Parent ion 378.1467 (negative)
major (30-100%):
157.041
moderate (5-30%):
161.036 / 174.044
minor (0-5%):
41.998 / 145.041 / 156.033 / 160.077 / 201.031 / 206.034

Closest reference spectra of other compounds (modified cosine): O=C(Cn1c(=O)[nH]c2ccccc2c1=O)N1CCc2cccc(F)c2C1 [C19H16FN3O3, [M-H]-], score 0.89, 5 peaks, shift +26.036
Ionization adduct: [M-H]-
Neutral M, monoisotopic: 379.1532
Formulas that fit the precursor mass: C21H21N3O4 (+2.0 ppm), C11H28ClFN5O4P (-3.1 ppm), C14H29F3NO3PS (-4.8 ppm); 44 CHNOPSFCl formulas within 5 ppm
Composition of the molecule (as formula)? C21H21N3O4
Determine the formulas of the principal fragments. 174.044 C9H6N2O2-, 161.036 C8H5N2O2-, 157.041 C9H5N2O-
Assign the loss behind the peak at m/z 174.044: C12H14NO2
What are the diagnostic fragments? 41.998 = cyanate
Assigned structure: COc1ccc(C2CCCN2C(=O)Cn2c(=O)[nH]c3ccccc3c2=O)cc1
Which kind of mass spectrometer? Orbitrap ID-X
Energy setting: NCE 60
